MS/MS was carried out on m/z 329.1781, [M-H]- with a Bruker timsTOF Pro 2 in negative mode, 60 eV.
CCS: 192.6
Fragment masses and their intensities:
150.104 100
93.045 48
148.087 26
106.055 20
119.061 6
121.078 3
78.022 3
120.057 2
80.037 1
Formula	C18H23FN4O
Rdbe	9
Groups	urea; benzene ring; piperidine; imidazole; aryl fluoride
Smiles	Cc1ccc(C(C)NC(=O)N2CCC(c3c[nH]cn3)CC2)cc1F
Name	N-[(1R)-1-(3-fluoro-4-methylphenyl)ethyl]-4-(1H-imidazol-4-yl)piperidine-1-carboxamide
